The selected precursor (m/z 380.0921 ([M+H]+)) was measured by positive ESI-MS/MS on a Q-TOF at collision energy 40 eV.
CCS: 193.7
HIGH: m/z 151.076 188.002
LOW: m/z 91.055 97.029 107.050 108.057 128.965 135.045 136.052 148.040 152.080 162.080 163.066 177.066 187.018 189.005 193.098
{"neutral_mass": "379.0838", "formula": "C16H17N3O6S", "smiles": "COc1ccc(Cc2noc(-c3cc(S(N)(=O)=O)oc3C)n2)cc1OC"}
